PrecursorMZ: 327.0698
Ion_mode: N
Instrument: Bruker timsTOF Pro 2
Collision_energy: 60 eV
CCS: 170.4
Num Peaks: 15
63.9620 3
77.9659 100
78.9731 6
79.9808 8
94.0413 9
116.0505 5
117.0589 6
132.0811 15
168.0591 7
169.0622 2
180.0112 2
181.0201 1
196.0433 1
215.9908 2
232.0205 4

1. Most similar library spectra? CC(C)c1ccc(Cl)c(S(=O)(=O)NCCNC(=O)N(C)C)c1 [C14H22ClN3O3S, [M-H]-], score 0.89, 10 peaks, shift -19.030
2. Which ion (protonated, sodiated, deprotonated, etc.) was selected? [M-H]-
3. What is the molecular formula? C13H17ClN4O2S
4. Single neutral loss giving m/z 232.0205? C4H5N3
5. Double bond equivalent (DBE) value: 7
6. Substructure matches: sulfonamide; benzene ring; aryl chloride
7. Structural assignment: CC(C)c1ccc(Cl)c(S(=O)(=O)NC(C)c2nc[nH]n2)c1
